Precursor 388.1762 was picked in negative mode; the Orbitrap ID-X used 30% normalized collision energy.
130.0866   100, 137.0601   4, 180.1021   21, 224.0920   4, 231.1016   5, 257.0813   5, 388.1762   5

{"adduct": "[M-H]-", "candidate_formulas": "C21H27NO6 (-0.9 ppm), C16H28ClN5O4 (+1.3 ppm), C13H25FN9O2P (-4.6 ppm); 37 CHNOPSFCl formulas within 5 ppm", "formula": "C21H27NO6", "groups": "carboxylic acid, amide, methoxy, benzene ring", "name": "EiM07-28543", "smiles": "COc1ccc2c(C)c(CCC(=O)NC(CC(C)C)C(=O)O)c(=O)oc2c1C"}
